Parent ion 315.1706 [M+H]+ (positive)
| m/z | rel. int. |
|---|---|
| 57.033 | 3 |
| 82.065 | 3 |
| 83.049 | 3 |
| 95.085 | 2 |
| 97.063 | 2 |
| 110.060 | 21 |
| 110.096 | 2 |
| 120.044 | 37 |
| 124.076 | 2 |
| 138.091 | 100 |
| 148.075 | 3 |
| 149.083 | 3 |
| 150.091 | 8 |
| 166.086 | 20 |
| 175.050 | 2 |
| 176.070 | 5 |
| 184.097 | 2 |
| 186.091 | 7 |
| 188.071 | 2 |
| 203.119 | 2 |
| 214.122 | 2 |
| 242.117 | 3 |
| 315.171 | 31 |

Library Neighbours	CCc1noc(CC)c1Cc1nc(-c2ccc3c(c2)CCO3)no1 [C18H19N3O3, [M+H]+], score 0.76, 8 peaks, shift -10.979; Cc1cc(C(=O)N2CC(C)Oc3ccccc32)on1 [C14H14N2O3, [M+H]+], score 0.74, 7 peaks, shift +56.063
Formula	C18H22N2O3
Groups	amide, benzene ring
Smiles	CCc1noc(CC)c1CC(=O)N1c2ccccc2OCC1C
Instrument	Orbitrap ID-X
Collision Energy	NCE 30%
